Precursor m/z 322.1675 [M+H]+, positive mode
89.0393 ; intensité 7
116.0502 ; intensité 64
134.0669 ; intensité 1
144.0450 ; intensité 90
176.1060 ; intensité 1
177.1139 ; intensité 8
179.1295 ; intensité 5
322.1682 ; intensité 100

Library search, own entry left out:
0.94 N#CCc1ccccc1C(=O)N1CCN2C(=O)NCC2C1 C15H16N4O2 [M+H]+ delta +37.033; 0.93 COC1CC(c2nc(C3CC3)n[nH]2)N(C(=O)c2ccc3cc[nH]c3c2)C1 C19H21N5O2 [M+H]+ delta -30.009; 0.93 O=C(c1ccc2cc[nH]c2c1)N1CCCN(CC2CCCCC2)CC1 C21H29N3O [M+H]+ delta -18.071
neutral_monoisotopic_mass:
321.1590
Which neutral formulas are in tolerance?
C10H23F4N5S (-2.5 ppm), C18H19N5O (+3.9 ppm), C10H23N7O3S (+6.0 ppm); 24 CHNOPSFCl formulas within 10 ppm
What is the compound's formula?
C18H19N5O
Interpreted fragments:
179.1295 C9H15N4+, 177.1139 C9H13N4+, 144.0450 C9H6NO+, 116.0502 C8H6N+
To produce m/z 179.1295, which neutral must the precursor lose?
C9H5NO
Propose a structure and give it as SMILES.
c12cc(NCC)nnc1CCN(C(=O)c1ccc3cc[nH]c3c1)C2
Putative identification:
N-ethyl-6-(1H-indole-6-carbonyl)-5H,6H,7H,8H-pyrido[4,3-c]pyridazin-3-amine
MS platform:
Bruker timsTOF Pro 2
Which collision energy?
stepped 20/40/60 eV
Collision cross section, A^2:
185.2
